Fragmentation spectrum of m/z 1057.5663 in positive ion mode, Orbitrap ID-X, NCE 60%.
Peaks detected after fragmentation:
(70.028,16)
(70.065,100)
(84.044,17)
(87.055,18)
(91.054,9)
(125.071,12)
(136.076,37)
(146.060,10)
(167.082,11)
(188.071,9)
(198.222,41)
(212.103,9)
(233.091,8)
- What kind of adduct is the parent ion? [M+H]+
- Candidate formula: C49H76N12O14
- Compound: Iturin A4
- Proposed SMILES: CC(C)CCCCCCCCCC1CC(=O)NC(CC(N)=O)C(=O)NC(Cc2ccc(O)cc2)C(=O)NC(CC(N)=O)C(=O)NC(CCC(N)=O)C(=O)N2CCCC2C(=O)NC(CC(N)=O)C(=O)NC(CO)C(=O)N1
